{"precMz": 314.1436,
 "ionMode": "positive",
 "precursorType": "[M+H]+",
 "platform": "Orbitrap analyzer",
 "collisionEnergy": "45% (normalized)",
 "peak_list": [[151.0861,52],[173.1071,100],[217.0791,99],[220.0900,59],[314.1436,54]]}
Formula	C16H19N5S
Fragments	217.0791 C12H13N2S+
Smiles	Cc1cc(N)n(-c2nc(C)nc3sc4c(c23)CCC(C)C4)n1
